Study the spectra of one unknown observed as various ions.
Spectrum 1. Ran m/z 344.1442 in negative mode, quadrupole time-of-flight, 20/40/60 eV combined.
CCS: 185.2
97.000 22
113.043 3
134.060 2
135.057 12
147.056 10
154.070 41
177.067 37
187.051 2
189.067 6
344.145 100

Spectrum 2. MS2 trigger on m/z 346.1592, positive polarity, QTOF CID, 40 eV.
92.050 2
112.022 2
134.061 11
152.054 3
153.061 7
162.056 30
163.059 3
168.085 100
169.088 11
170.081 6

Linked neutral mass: 345.1515 from 344.1442 as [M-H]-; 345.1519 from 346.1592 as [M+H]+
What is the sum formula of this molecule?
C18H23N3O2S
Peak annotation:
from the [M-H]- precursor, 177.067 C9H9N2O2-; 154.070 C8H12NS-; 147.056 C8H7N2O-; 135.057 C7H7N2O-; 97.000 C4H3NS-
Name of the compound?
N-[2-(4-tert-butyl-1,3-thiazol-2-yl)ethyl]-3-acetamidobenzamide
Deduced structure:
CC(=O)Nc1cccc(C(=O)NCCc2nc(C(C)(C)C)cs2)c1
